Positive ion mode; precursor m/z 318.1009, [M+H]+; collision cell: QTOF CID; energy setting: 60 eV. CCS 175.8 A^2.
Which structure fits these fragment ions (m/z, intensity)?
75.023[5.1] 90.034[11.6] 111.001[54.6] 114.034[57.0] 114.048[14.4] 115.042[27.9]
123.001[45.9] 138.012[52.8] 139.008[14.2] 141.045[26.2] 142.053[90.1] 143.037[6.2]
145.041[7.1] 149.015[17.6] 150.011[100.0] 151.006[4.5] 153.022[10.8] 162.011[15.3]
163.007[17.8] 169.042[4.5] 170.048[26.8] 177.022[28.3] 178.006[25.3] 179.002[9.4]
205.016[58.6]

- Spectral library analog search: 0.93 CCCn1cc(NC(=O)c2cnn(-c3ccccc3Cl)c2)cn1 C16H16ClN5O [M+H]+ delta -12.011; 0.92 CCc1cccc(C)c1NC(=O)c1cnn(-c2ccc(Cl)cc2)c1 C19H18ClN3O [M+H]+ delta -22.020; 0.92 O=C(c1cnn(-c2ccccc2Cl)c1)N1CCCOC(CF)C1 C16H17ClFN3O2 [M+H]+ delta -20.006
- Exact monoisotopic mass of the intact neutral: 317.0931
- Which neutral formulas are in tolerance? C16H16ClN3O2 (+1.6 ppm), C12H14F3N5S (+4.5 ppm), C11H16FN5O3S (-6.8 ppm); 55 CHNOPSFCl formulas within 10 ppm
- Neutral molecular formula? C16H16ClN3O2
- Major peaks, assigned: 205.016 C10H6ClN2O+, 177.022 C9H6ClN2+, 142.053 C9H6N2+, 141.045 C9H5N2+, 111.001 C6H4Cl+
- Which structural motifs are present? amide, alcohol, benzene ring, piperidine, pyrrolidine, pyrazole, aryl chloride
- Identify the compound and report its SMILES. O=C(c1cnn(-c2ccccc2Cl)c1)N1CC2CC2(CO)C1
